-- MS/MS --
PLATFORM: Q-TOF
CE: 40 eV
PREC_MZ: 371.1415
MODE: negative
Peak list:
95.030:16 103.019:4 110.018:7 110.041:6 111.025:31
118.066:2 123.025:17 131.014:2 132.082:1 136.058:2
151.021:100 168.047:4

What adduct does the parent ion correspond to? [M-H]-
Molecular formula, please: C20H21FN2O4
Substructure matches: carboxylic acid; amide; tertiary amine; benzene ring; piperazine; aryl fluoride
SMILES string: O=C(O)c1ccc(CN2CCN(C(=O)COc3ccc(F)cc3)CC2)cc1
